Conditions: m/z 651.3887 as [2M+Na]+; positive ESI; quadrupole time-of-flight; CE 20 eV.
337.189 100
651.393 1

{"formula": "C19H26N2O2", "precursor_ion": "C38H52N4NaO4+"}
